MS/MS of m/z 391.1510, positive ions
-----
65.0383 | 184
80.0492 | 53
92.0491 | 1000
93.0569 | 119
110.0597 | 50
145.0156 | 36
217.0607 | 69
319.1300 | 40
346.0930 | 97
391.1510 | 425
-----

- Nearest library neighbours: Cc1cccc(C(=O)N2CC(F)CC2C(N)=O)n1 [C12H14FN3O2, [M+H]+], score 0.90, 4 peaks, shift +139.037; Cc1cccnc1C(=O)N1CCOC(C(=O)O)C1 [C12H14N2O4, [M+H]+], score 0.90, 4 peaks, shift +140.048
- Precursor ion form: [M+H]+
- Formula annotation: C20H18N6O3
- Give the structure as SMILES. CCn1c(=O)[nH]c2cc(C(=O)Nc3cnn(Cc4cccnc4)c3)ccc2c1=O
- Instrument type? Orbitrap ID-X
- Energy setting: NCE 20/45/60 merged
